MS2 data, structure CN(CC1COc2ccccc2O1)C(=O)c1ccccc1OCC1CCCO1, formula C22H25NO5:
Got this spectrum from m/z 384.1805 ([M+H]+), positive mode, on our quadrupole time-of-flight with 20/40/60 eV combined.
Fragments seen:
77.0392:3 C6H5+
83.0498:61 C5H7O+
87.0446:16 C4H7O2+
91.0548:3 C7H7+
95.0498:6 C6H7O+
107.0497:5 C7H7O+
117.0703:2 C9H9+
121.0293:12 C7H5O2+
123.0447:24 C7H7O2+
131.0496:6 C9H7O+
131.0862:5 C10H11+
135.0446:9 C8H7O2+
145.0653:6 C10H9O+
159.0447:13 C10H7O2+
159.0810:8 C11H11O+
177.0917:11 C11H13O2+
180.1026:4 C10H14NO2+
187.0762:35 C12H11O2+
205.0864:100 C12H13O3+
384.1819:85 C22H26NO5+
Ion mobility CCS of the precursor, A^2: 184.5
